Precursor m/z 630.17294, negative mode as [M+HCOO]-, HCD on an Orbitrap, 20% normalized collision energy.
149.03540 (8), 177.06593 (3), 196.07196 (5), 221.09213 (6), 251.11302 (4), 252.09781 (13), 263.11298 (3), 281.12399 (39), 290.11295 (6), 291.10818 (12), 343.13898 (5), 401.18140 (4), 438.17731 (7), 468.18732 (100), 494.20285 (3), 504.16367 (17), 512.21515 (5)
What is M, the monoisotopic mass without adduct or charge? 585.1757. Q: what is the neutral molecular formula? C25H33Cl2N5O7. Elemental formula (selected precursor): C26H34Cl2N5O9-. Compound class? Hybrid peptides. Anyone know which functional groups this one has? lactam, alcohol, benzene ring, pyrrolidine. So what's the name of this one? Astin A. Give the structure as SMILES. CCC1NC(=O)C2C(Cl)C(Cl)CN2C(=O)C(C(C)O)NC(=O)CC(c2ccccc2)NC(=O)C(CO)NC1=O. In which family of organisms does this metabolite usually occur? Asteraceae.
